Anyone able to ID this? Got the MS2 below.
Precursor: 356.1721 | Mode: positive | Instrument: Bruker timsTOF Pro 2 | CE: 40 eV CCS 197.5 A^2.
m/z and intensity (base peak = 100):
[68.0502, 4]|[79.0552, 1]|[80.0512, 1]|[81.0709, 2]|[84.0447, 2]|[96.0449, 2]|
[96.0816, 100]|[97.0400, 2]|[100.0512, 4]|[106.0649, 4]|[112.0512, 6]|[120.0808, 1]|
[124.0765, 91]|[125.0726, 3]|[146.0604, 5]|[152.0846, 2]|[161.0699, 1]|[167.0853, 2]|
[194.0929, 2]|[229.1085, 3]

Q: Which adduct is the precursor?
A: [M+H]+
Q: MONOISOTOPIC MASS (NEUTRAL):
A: 355.1644
Q: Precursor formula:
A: C18H22N5O3+
Q: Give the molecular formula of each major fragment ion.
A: 146.0604 C9H8NO+, 124.0765 C7H10NO+, 112.0512 C4H6N3O+, 96.0816 C6H10N+, 68.0502 C4H6N+
Q: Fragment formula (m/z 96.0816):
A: C6H10N+
Q: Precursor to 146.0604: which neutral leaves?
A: C9H14N4O2
Q: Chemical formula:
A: C18H21N5O3
Q: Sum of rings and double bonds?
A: 11
Q: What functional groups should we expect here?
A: amide, lactam, benzene ring
Q: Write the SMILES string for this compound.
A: Cc1ccc(N2N=C(C(=O)NC3CC(=O)N(C4CC4)C3)NCC2=O)cc1
